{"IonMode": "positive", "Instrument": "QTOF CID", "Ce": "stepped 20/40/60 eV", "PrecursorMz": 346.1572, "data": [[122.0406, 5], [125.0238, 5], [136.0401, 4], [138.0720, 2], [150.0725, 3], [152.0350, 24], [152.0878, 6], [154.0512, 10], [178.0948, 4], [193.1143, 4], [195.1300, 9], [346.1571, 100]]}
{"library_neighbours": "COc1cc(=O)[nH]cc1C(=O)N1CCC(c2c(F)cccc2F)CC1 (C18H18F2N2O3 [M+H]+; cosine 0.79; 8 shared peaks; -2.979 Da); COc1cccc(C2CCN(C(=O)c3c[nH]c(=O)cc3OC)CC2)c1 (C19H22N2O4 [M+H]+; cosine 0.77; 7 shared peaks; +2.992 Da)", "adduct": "[M+H]+", "candidate_formulas": "C13H23F4N3OS (+0.4 ppm), C18H20FN3O3 (+3.1 ppm), C12H21FN7O2P (+6.0 ppm), C13H20F5N3O2 (+6.8 ppm), C11H25F2N5OS2 (+8.9 ppm); 58 CHNOPSFCl formulas within 10 ppm", "formula": "C18H20FN3O3", "fragments": "195.1300 C11H16FN2+, 154.0512 C7H8NO3+, 152.0350 C7H6NO3+", "rdbe": "10", "smiles": "COc1cc(=O)[nH]cc1C(=O)N1CCN(c2ccccc2F)CC1C"}
